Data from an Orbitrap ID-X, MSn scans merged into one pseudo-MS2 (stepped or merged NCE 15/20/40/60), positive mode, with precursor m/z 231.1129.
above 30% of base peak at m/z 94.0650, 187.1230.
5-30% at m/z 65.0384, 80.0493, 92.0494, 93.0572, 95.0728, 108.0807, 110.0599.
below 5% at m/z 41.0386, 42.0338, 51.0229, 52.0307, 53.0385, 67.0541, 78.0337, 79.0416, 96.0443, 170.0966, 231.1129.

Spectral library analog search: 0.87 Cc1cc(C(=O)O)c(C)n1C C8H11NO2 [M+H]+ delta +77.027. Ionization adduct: [M+H]+. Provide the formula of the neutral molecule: C13H14N2O2. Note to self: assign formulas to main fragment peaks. 187.1230 C12H15N2+; 95.0728 C6H9N+; 94.0650 C6H8N+. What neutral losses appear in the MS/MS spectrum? CO2 (carbon dioxide) to 187.1230. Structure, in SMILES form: Cc1cc(C(=O)O)c(C)n1Cc1ccccn1.
